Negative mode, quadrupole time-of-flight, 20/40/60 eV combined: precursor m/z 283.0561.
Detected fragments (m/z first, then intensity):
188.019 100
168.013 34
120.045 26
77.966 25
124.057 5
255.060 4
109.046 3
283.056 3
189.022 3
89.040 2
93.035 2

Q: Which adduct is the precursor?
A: [M-H]-
Q: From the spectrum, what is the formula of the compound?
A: C12H13FN2O3S
Q: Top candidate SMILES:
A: Cc1cccc(F)c1S(=O)(=O)NCCc1cnoc1
Q: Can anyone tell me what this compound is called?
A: 2-fluoro-6-methyl-N-[2-(1,2-oxazol-4-yl)ethyl]benzene-1-sulfonamide
